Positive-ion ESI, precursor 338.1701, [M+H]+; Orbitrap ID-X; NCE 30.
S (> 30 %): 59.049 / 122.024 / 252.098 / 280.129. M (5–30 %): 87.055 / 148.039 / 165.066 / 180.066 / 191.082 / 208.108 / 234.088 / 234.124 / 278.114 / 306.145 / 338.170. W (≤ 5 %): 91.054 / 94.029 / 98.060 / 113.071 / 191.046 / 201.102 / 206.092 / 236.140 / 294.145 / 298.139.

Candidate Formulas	C16H23N3O5 (-2.8 ppm), C15H26F2NO3P (+2.9 ppm), C15H29FNO2PS (-3.7 ppm); 15 CHNOPSFCl formulas within 5 ppm
Formula	C16H23N3O5
Rdbe	7
Smiles	C1CN(C(=O)OCC)CCN1C(=O)c1ccnc(OCCOC)c1
